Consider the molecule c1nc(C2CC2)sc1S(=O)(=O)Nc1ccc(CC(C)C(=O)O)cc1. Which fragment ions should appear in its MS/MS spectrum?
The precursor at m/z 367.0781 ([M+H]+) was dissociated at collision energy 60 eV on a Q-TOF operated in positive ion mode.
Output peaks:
strong (>30%): 97.0111 105.0701 [C8H9+] 106.0656 [C7H8N+] 117.0580 [C8H7N+] 124.0220 [C6H6NS+] 125.0298 [C6H7NS+] 132.0814 [C9H10N+]
medium (5-30%): 77.0396 [C6H5+] 80.0505 94.0656 [C6H8N+] 115.0550 [C9H7+] 126.0374 [C6H8NS+]
